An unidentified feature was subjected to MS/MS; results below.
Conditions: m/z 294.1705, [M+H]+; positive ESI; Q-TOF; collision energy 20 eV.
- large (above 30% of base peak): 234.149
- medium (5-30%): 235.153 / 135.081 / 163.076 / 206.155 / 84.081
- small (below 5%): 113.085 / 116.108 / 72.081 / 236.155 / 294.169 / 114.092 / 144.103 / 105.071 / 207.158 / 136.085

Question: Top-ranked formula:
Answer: C16H23NO4
Question: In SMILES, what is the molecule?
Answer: C(C)(C)C(NC(=O)COc1c(C)cccc1C)C(=O)OC
